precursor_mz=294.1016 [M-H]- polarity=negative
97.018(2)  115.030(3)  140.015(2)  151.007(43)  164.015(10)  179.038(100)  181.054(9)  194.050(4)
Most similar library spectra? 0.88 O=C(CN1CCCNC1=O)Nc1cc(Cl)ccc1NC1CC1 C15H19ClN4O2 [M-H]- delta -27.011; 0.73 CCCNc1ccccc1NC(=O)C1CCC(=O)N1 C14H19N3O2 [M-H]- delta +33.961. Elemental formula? C14H18ClN3O2. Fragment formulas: 181.054 C9H10ClN2-; 179.038 C9H8ClN2-; 151.007 C7H4ClN2-. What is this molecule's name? N-[5-chloro-2-(cyclopropylamino)phenyl]-2-(N-methylacetamido)acetamide. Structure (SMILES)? CC(=O)N(C)CC(=O)Nc1cc(Cl)ccc1NC1CC1. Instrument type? Bruker timsTOF Pro 2. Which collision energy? 40 eV. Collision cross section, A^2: 181.1.
